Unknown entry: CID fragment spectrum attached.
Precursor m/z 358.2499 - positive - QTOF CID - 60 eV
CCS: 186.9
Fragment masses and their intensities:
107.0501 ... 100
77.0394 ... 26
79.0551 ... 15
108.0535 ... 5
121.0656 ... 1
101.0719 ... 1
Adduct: [M+H]+
Formula: C21H31N3O2
Smiles: O=C1NCCCN1C1CCN(Cc2ccccc2OC2CCCC2)CC1
Name: 1-(1-{[2-(cyclopentyloxy)phenyl]methyl}piperidin-4-yl)-1,3-diazinan-2-one
